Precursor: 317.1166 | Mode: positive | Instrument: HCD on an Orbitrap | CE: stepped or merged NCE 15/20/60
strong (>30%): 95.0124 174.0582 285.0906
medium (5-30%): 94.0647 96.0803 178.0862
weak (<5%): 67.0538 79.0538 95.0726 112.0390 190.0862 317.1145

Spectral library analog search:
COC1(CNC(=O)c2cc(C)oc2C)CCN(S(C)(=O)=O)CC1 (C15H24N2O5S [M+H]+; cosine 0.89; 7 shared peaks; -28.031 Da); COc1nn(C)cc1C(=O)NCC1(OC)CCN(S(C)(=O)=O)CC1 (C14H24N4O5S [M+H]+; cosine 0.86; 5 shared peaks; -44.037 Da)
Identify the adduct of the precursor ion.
[M+H]+
Write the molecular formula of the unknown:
C13H20N2O5S
Losses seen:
CH4O (methanol) to 285.0906
Functional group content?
amide; methoxy; sulfonamide; piperidine; furan
Structure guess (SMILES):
COC1(CNC(=O)c2ccoc2)CCN(S(C)(=O)=O)CC1
